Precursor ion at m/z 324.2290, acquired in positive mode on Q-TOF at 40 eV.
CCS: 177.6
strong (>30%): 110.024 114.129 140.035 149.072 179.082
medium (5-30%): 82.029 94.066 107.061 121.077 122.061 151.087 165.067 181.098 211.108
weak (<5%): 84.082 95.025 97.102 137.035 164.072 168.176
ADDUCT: [M+H]+
FORMULA: C17H29N3O3
SMILES: CCC1CCCN(C(C)(C)CNC(=O)c2conc2COC)C1
